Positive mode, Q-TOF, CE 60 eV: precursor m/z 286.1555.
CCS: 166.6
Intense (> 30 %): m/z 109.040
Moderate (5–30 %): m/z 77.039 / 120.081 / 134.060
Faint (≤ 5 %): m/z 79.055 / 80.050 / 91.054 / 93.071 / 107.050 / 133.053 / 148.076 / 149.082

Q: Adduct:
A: [M+H]+
Q: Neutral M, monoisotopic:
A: 285.1477
Q: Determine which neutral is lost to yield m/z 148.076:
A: C7H10N2O
Q: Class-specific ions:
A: 77.039 = phenyl
Q: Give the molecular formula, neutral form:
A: C16H19N3O2
Q: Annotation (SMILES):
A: c12ccc(C)cc1OCCN2C(=O)c1cc(C)nn1CC
